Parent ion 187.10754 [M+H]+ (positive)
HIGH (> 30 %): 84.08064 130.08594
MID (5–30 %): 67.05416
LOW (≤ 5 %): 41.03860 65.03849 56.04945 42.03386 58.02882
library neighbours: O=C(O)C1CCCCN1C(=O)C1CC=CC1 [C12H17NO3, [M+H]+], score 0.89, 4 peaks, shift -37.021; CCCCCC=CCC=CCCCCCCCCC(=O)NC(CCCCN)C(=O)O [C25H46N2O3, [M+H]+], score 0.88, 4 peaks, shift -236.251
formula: C8H14N2O3
precursor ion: C8H15N2O3+
rdbe: 3
smiles: CNC(=O)NC1(C(=O)O)CCCC1
name: 1-[(methylcarbamoyl)amino]cyclopentane-1-carboxylic acid
instrument: Orbitrap ID-X, MSn scans merged into one pseudo-MS2
collision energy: merged NCE 15/20/40/60
